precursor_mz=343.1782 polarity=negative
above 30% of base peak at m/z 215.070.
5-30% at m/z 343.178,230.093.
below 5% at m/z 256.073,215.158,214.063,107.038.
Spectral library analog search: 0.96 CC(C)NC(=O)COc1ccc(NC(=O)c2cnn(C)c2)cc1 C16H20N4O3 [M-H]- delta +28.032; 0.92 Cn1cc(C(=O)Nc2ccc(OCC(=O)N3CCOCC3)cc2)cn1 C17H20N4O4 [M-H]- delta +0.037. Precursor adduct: [M-H]-. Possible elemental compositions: C18H24N4O3 (+1.8 ppm), C10H29ClN8OS (-5.5 ppm), C17H28O7 (+5.7 ppm); 43 CHNOPSFCl formulas within 10 ppm. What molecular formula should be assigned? C18H24N4O3. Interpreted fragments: 256.073 C13H10N3O3-, 230.093 C12H12N3O2-, 214.063 C11H8N3O2-. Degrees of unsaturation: 9. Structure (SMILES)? CC(C)C(C)NC(=O)COc1ccc(NC(=O)c2cnn(C)c2)cc1. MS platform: Bruker timsTOF Pro 2. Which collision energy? 20 eV. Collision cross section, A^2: 195.1.
